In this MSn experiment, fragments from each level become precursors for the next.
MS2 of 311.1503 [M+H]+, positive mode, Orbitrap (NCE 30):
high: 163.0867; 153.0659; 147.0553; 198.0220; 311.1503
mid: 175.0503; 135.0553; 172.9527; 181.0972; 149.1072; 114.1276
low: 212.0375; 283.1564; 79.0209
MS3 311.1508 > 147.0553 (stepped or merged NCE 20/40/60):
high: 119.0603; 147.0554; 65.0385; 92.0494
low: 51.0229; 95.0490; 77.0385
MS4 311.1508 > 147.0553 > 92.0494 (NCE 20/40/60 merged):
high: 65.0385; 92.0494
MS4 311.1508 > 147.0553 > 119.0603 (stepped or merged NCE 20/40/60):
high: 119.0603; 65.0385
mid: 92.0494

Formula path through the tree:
C17H19N4O2+ -(C9H12N2O)-> C8H7N2O+ -(C2HNO)-> C6H6N+
C17H19N4O2+ -(C9H12N2O)-> C8H7N2O+ -(CO)-> C7H7N2+
What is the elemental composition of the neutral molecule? C17H18N4O2
Output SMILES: CCn1nc(C2CC2)cc1C(=O)N1CC(=O)Nc2ccccc21
